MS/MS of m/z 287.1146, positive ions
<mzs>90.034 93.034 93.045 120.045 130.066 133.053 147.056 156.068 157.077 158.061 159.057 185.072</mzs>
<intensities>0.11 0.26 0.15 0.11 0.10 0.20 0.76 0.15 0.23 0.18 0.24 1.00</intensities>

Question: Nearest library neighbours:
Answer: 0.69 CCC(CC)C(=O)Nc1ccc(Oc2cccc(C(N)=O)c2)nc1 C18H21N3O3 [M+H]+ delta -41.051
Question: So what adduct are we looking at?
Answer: [M+H]+
Question: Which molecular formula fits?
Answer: C14H14N4O3
Question: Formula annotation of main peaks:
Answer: 185.072 C11H9N2O+; 159.057 C9H7N2O+; 147.056 C8H7N2O+
Question: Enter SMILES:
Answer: Cc1noc(C2CC(O)CN2c2nc3ccccc3o2)n1
Question: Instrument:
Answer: Bruker timsTOF Pro 2
Question: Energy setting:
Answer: 60 eV
Question: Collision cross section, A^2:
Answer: 162.7
